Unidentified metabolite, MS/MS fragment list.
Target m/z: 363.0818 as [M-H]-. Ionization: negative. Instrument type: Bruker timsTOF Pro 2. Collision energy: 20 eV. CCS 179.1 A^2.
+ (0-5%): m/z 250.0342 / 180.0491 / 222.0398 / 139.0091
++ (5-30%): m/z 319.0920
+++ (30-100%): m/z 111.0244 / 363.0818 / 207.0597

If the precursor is [M-H]-, then M = 363.0818 + 1.0073 = 364.0891 Da.
Elemental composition C17H17FN2O4S (-0.6 ppm, RDBE 10), picked from 139 formulas within 10 ppm.
Going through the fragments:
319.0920 C16H16FN2O2S-, loss of carbon dioxide (CO2)
250.0342 C12H9FNO2S-, loss of C5H7NO2
207.0597 C10H11N2OS-, loss of C7H5FO3
Cleaved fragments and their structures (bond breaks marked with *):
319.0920 *C1CCCN1C(=O)c1sc(COc2ccc(F)cc2)nc1C
250.0342 *C(=O)c1sc(COc2ccc(F)cc2)nc1C
207.0597 *Cc1nc(C)c(C(=O)N2CCCC2*)s1
The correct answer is (2R)-1-{2-[(4-fluorophenoxy)methyl]-4-methyl-1,3-thiazole-5-carbonyl}pyrrolidine-2-carboxylic acid, C17H17FN2O4S, SMILES Cc1nc(COc2ccc(F)cc2)sc1C(=O)N1CCCC1C(=O)O.
